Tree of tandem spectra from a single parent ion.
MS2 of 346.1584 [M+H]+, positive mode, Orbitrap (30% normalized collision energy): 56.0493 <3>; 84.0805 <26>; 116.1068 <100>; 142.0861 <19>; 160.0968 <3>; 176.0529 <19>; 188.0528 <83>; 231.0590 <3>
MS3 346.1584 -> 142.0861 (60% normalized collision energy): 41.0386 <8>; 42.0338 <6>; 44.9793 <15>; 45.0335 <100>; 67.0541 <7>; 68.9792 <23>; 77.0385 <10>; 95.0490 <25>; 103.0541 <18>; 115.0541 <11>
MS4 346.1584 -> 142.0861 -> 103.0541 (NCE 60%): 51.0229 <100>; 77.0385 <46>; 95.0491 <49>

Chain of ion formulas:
C18H24N3O2S+ -(C11H12N2S)-> C7H12NO2+
Q: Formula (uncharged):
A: C18H23N3O2S
Q: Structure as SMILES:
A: COCC1CCN(C(=O)NCc2ccc(-c3csc(C)n3)cc2)C1
